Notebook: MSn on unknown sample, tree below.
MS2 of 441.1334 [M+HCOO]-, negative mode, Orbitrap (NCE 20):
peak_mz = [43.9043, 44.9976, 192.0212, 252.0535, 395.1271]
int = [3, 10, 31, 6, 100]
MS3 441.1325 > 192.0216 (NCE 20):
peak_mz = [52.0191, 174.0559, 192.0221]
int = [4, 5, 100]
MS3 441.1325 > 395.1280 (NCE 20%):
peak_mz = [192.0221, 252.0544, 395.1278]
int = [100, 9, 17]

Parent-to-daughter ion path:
C22H22ClN4O4- -(C12H15N3O3)-> C10H7ClNO-
C22H22ClN4O4- -(CH2O2)-> C21H20ClN4O2-
Question: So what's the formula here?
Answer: C21H21ClN4O2
Question: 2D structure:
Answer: Cc1cc2cc(CNC(=O)NC3CC(=O)N(c4ccc(Cl)cc4)C3)ccc2[nH]1
